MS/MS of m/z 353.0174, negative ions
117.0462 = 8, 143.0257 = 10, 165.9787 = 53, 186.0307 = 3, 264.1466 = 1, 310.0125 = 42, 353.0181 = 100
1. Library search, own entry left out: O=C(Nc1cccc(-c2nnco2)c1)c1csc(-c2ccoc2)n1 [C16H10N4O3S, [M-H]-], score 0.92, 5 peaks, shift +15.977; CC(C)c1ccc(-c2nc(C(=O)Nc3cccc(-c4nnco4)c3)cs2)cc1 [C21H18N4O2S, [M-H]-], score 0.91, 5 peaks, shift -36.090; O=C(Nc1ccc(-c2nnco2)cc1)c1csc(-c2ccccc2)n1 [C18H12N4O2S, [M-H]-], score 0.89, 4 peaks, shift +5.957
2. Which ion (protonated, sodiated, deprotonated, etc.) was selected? [M-H]-
3. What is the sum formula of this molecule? C16H10N4O2S2
4. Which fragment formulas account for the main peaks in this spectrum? 165.9787 C7H4NS2-, 143.0257 C8H3N2O-, 117.0462 C7H5N2-
5. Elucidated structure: O=C(Nc1cccc(-c2nnco2)c1)c1csc(-c2cccs2)n1
6. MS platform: Bruker timsTOF Pro 2
7. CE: 20/40/60 eV combined
8. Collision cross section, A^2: 187.7
